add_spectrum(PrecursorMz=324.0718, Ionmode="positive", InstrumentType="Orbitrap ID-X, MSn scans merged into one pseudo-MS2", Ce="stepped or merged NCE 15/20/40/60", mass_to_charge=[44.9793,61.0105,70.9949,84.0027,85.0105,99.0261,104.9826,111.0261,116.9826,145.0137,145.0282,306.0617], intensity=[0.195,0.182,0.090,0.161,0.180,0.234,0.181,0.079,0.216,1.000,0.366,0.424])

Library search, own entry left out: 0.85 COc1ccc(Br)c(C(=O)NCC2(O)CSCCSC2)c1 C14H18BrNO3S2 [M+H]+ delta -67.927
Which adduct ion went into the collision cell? [M+H]+
Formula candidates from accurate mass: C10H18ClN5OS2 (+1.2 ppm), C15H17NO3S2 (-1.4 ppm), C9H14ClF4N3O3 (-4.5 ppm); 34 CHNOPSFCl formulas within 5 ppm
What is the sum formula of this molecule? C15H17NO3S2
Structural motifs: amide; alcohol; thioether; benzene ring; furan
SMILES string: O=C(NCC1(O)CSCCSC1)c1cc2ccccc2o1
Record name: N-[(6-Hydroxy-1,4-dithiepan-6-yl)methyl]-1-benzofuran-2-carboxamide
